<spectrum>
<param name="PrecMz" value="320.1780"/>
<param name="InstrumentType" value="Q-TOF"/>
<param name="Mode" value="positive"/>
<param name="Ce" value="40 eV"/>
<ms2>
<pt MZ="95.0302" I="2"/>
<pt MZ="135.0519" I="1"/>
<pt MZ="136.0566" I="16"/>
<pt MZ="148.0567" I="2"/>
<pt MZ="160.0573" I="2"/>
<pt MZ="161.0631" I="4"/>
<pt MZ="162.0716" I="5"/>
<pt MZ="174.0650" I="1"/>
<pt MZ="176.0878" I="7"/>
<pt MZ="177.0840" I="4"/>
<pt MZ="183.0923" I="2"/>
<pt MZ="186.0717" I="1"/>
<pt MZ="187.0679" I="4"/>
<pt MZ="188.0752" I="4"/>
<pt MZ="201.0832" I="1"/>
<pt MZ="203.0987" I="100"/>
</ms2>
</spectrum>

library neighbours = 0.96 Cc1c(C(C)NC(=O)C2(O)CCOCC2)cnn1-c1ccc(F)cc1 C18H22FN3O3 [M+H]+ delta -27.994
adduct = [M+H]+
candidate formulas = C12H25F4N3S (+0.6 ppm), C19H26ClNO (+1.4 ppm), C16H27ClFNO2 (-2.2 ppm), C17H22FN3O2 (+3.5 ppm), C12H25N5O3S (+9.1 ppm); 24 CHNOPSFCl formulas within 10 ppm
formula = C17H22FN3O2
groups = amide; benzene ring; pyrazole; aryl fluoride
smiles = Cc1c(C(C)NC(=O)COC(C)C)cnn1-c1ccc(F)cc1
